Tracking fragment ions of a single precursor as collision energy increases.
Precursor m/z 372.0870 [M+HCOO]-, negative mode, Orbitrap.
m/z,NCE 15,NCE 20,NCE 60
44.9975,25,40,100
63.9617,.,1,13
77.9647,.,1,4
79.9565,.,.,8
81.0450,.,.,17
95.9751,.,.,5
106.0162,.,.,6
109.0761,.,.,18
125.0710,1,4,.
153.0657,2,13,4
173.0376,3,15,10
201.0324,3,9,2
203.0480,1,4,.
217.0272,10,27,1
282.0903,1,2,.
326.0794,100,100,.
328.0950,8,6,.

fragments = 217.0272 C7H9N2O4S-; 173.0376 C6H9N2O2S-; 153.0657 C7H9N2O2-; 109.0761 C6H9N2-; 63.9617 O2S-; 44.9975 CHO2-
formula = C13H17N3O5S
smiles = CCN1C=C(C(=O)OCc2c(C)noc2C)C(C)=NS1(=O)=O
name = (3,5-DIMETHYL-4-ISOXAZOLYL)METHYL 2-ETHYL-5-METHYL-2H-1,2,6-THIADIAZINE-4-CARBOXYLATE 1,1-DIOXIDE
